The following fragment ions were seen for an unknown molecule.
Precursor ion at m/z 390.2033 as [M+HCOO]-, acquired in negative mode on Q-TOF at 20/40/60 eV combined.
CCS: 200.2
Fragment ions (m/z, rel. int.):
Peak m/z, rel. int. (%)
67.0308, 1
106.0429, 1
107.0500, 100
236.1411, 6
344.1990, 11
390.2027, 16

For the [M+HCOO]- case the neutral comes to 390.2033 - 44.9982 = 345.2051 Da.
We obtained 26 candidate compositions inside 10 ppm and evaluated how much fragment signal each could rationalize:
C19H27N3O3 -0.4 ppm, 100%
C15H23N9O +7.4 ppm, 100%
C17H24FN7 -7.6 ppm, 100%
Explained-intensity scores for C19H27N3O3 and C15H23N9O are indistinguishable; the molecular formula is C19H27N3O3 (-0.4 ppm, RDBE 8).
Working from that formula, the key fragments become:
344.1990 C19H26N3O3-, loss of formic acid from the adduct (CH2O2)
236.1411 C12H18N3O2-, loss of C8H10O3
107.0500 C7H7O-, loss of C13H21N3O4
Bond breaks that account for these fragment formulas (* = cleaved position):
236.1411 *CC(C)NC(=O)NC(C)Cc1c(C)noc1C
107.0500 *Oc1ccc(C)cc1
Answer: C19H27N3O3, Cc1ccc(OCC(C)NC(=O)NC(C)Cc2c(C)noc2C)cc1
